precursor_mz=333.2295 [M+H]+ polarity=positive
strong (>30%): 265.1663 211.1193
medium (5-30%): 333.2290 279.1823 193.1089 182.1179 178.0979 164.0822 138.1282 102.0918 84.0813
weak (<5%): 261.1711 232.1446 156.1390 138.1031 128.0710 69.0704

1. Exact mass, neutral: 332.2212
2. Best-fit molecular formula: C18H28N4O2
3. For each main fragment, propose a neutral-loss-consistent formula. 279.1823 C14H23N4O2+, 265.1663 C13H21N4O2+, 211.1193 C9H15N4O2+
4. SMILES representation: CC(C1CC1)n1cc(NC(=O)N2CCCC(OCC3CC3)C2)cn1
5. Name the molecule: N-[1-(1-cyclopropylethyl)-1H-pyrazol-4-yl]-3-(cyclopropylmethoxy)piperidine-1-carboxamide
6. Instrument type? Bruker timsTOF Pro 2
7. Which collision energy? 20 eV
8. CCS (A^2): 186.3
